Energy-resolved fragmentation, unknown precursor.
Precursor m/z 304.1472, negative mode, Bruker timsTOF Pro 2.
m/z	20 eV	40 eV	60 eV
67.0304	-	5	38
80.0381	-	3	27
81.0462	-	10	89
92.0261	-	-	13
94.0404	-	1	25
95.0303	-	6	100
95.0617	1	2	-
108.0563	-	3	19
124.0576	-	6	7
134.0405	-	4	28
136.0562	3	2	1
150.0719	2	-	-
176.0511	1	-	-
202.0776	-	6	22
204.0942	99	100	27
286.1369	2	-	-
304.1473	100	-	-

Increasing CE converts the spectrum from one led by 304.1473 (C16H19FN3O2-) to one led by 95.0303 (C6H4F-).
Adduct	[M-H]-
Fragments	204.0942 C11H11FN3-, 202.0776 C11H9FN3-, 134.0405 C8H5FN-, 95.0303 C6H4F-, 81.0462 C4H5N2-, 80.0381 C4H4N2-, 67.0304 C3H3N2-
Formula	C16H20FN3O2
Smiles	CCn1ccnc1CN(CCC(=O)O)Cc1ccc(F)cc1
